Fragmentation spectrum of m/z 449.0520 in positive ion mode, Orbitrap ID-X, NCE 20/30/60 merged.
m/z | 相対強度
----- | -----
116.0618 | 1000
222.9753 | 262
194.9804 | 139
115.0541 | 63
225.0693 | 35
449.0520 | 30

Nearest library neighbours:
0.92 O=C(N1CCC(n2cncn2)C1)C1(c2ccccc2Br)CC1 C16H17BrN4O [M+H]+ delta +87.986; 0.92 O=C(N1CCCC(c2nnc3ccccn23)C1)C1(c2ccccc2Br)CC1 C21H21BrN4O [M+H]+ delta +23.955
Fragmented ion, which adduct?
[M+H]+
Which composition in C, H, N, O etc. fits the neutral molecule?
C20H21BrN2O3S
What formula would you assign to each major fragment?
225.0693 C10H13N2O2S+; 222.9753 C10H8BrO+; 194.9804 C9H8Br+; 116.0618 C9H8+; 115.0541 C9H7+
Structure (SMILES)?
N1(S(C)(=O)=O)CCN(C(=O)C2(c3cccc(Br)c3)CC2)Cc2ccccc21
Compound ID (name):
4-[1-(3-bromophenyl)cyclopropanecarbonyl]-1-methanesulfonyl-2,3,4,5-tetrahydro-1H-1,4-benzodiazepine
